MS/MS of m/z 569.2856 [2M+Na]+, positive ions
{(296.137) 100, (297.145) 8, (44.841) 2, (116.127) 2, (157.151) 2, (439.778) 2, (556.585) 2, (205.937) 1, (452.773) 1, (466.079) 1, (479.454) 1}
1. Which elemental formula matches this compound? C15H19N3O2
2. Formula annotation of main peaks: 296.137 C15H19N3NaO2+
3. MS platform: Bruker timsTOF Pro 2
4. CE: 60 eV
5. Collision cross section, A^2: 219.2
